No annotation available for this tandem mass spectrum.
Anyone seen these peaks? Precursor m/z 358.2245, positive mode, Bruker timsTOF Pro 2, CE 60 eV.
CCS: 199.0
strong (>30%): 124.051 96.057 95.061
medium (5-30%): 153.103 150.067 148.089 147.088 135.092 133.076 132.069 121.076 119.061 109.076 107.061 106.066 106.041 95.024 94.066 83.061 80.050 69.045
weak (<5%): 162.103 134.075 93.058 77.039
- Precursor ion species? [M+H]+
- Which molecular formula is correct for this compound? C19H27N5O2
- In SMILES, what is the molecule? Cn1cc(C2CN(c3cncc(OC4CCCCC4)n3)CC2CO)cn1
